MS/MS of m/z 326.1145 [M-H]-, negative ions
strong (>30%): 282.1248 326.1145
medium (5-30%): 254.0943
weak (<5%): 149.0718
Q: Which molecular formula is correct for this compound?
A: C17H17N3O4
Q: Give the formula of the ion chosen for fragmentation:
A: C17H16N3O4-
Q: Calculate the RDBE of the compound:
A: 11
Q: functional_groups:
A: carboxylic acid; amide; benzene ring; pyrimidine
Q: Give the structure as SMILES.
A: CCn1cnc2c(c1=O)CCN(C(=O)c1ccc(C(=O)O)cc1)C2
Q: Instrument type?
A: Bruker timsTOF Pro 2
Q: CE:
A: 20 eV
Q: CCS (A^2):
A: 192.8
